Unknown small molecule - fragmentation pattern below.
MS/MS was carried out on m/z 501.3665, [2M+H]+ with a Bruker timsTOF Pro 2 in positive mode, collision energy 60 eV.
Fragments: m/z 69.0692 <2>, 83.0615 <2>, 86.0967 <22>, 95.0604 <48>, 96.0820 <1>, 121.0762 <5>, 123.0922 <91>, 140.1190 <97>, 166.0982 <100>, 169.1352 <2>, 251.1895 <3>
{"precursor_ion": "C26H45N8O2+", "formula": "C13H22N4O", "rdbe": "5", "groups": "urea; pyrazole", "smiles": "Cc1[nH]ncc1CCCNC(=O)NC1CCCC1", "name": "1-cyclopentyl-3-[3-(5-methyl-1H-pyrazol-4-yl)propyl]urea"}
